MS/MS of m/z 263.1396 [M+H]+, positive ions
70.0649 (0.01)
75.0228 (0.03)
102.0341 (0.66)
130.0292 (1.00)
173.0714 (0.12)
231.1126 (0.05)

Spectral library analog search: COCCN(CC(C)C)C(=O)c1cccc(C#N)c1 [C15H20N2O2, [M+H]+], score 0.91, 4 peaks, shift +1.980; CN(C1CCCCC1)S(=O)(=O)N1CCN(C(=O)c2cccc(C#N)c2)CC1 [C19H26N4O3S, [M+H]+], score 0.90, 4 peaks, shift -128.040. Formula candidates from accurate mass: C11H19FN2O4 (-2.1 ppm), C14H18N2O3 (+2.2 ppm), C12H15FN6 (-7.2 ppm), C7H15FN8O2 (+8.1 ppm), C14H21ClF2 (+8.9 ppm); 13 CHNOPSFCl formulas within 10 ppm. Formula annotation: C14H18N2O3. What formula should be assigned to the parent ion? C14H19N2O3+. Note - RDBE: 7. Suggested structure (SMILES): COCCN(CCOC)C(=O)c1cccc(C#N)c1. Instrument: Bruker timsTOF Pro 2. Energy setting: 40 eV. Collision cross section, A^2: 160.8.
